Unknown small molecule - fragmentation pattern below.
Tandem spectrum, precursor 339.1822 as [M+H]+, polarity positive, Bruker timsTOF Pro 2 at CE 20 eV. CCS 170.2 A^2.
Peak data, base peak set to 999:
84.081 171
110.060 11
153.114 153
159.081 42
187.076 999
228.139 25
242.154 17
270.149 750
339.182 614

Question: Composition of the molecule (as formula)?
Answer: C19H22N4O2
Question: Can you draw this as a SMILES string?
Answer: Cc1ccc2c(CC(=O)N3CCCC(n4cncn4)C3)coc2c1C
